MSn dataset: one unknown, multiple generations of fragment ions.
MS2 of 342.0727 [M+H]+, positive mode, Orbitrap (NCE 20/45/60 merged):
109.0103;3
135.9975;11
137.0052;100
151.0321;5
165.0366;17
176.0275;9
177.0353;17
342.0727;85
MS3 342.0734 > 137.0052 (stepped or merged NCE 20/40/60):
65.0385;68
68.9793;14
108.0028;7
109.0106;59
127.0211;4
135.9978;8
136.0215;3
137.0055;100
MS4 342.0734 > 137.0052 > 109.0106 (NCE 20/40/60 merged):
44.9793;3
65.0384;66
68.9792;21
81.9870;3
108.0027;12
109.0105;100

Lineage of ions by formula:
C17H16N3OS2+ -(C10H11N3S)-> C7H5OS+ -(CO)-> C6H5S+
FORMULA	C17H15N3OS2
SMILES	CCSc1ccc(C(=O)Nc2nc(-c3cccnc3)cs2)cc1
